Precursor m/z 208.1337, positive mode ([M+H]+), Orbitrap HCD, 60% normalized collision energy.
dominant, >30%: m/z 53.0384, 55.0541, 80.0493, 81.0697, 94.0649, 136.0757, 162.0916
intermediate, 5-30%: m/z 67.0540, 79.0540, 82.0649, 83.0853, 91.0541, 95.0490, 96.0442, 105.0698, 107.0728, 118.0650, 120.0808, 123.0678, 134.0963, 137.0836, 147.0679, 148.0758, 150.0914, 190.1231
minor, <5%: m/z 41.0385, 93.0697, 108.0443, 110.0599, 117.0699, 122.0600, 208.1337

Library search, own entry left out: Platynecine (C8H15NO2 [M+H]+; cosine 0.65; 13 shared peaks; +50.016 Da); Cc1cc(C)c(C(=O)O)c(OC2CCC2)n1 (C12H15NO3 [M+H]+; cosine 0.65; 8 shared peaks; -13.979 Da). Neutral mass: 207.1259. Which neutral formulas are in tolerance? C5H17N7S (-0.9 ppm), C12H17NO2 (+2.4 ppm), C9H18FNO3 (-3.1 ppm). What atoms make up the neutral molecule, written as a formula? C12H17NO2. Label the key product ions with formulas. 162.0916 C10H12NO+, 136.0757 C8H10NO+, 123.0678 C7H9NO+, 94.0649 C6H8N+, 81.0697 C6H9+, 80.0493 C5H6N+, 55.0541 C4H7+, 53.0384 C4H5+. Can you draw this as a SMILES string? Cc1cc(C2CCCCC2)n(O)c(=O)c1. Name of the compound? Ciclopirox.
